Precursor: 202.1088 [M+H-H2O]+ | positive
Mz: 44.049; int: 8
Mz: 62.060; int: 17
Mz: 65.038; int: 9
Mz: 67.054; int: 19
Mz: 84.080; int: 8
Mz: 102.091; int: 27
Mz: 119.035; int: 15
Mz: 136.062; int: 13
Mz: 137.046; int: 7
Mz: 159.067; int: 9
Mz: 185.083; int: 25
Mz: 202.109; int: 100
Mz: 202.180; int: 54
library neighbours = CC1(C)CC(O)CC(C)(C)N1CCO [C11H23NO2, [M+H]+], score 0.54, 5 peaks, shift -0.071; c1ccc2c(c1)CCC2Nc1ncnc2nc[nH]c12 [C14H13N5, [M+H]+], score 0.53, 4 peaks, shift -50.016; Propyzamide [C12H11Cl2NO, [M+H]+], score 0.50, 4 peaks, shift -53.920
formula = C10H13N5O
precursor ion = C10H12N5+
fragments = 185.083 C10H9N4+, 159.067 C8H7N4+, 136.062 C5H6N5+, 119.035 C5H3N4+, 67.054 C5H7+
diagnostic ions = 136.062 = protonated adenine
np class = Alkaloids / Pseudoalkaloids
smiles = C(CNc1ncnc2nc[nH]c12)=C(C)CO
name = trans-Zeatin
instrument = Orbitrap ID-X
collision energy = stepped or merged NCE 20/45/60
